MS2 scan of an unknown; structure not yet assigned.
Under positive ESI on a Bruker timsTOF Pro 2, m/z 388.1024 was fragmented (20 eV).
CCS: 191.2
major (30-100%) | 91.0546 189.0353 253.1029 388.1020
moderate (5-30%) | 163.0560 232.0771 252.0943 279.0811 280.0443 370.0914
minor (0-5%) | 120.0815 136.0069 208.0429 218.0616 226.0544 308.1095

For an [M+H]+ ion, the uncharged species has mass 388.1024 - 1.0073 = 387.0951 Da.
There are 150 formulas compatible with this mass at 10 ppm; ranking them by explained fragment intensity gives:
C15H13F4N5O3 -0.8 ppm, 100%
C14H14N9O3P -1.5 ppm, 100%
C20H18FNO4S +2.8 ppm, 100%
Fragment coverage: C20H18FNO4S equals C15H13F4N5O3. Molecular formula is C20H18FNO4S (+2.8 ppm, RDBE 12).
Explaining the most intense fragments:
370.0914 C20H17FNO3S+, loss of water (H2O)
280.0443 C13H11FNO3S+, loss of C7H8O
232.0771 C13H11FNO2+, loss of C7H8O2S
218.0616 C12H9FNO2+, loss of C8H10O2S
189.0353 C11H6FO2+, loss of C9H13NO2S
163.0560 C10H8FO+, loss of C10H11NO3S
136.0069 C3H6NO3S+, loss of C17H13FO
91.0546 C7H7+, loss of C13H12FNO4S; benzyl/tropylium
Suggested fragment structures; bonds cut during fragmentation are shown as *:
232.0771 *CCNC(=O)c1ccc(-c2ccccc2F)o1
218.0616 *CNC(=O)c1ccc(-c2ccccc2F)o1
189.0353 *C(=O)c1ccc(-c2ccccc2F)o1
163.0560 *c1ccc(-c2ccccc2F)o1
Name: 5-(2-fluorophenyl)-N-(2-phenylmethanesulfonylethyl)furan-2-carboxamide; Formula: C20H18FNO4S; SMILES: S(=O)(=O)(CCNC(=O)c1ccc(-c2ccccc2F)o1)Cc1ccccc1
